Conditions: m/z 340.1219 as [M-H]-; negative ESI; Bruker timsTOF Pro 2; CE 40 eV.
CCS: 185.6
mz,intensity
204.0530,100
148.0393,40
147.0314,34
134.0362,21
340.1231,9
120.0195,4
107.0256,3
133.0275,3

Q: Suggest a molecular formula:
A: C17H16FN5O2
Q: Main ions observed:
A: 204.0530 C8H6N5O2-, 147.0314 C6H3N4O-, 134.0362 C6H4N3O-, 120.0195 C5H2N3O-
Q: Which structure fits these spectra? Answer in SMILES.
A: n1c[nH]c(=O)c2c1c(C(=O)N1CC(C)(c3ccccc3F)C1)nn2C
